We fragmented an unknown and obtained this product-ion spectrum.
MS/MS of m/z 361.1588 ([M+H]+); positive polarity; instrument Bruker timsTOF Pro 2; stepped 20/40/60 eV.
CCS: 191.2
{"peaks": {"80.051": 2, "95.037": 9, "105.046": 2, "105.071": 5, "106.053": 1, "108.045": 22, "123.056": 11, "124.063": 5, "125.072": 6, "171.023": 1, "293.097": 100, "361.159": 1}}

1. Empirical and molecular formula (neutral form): C19H24N2O3S
2. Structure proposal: O=S(=O)(CCc1ccccc1)NCc1ccc(OC2CCCC2)nc1
3. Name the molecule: N-{[6-(cyclopentyloxy)pyridin-3-yl]methyl}-2-phenylethane-1-sulfonamide
